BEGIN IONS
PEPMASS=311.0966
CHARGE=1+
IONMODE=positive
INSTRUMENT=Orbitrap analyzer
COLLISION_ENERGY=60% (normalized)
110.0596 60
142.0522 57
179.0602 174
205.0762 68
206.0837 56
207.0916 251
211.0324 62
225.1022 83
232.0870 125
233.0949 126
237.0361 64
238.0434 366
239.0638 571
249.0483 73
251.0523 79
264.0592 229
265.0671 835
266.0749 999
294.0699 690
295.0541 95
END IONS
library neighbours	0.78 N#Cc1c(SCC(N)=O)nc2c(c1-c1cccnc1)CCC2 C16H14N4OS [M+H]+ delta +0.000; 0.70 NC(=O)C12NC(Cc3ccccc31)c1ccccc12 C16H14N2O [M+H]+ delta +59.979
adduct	[M+H]+
neutral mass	310.0888
formula	C16H14N4OS
neutral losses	H3N (ammonia) to 294.0699; CH3NO (formamide (or NH3 + CO)) to 266.0749
groups	amide; pyridine; thiophene
smiles	NC(=O)c1sc2nc3c(c(-c4cccnc4)c2c1N)CCC3
name	3-Amino-4-pyridin-3-yl-6,7-dihydro-5H-1-thia-8-aza-s-indacene-2-carboxylic acid amide
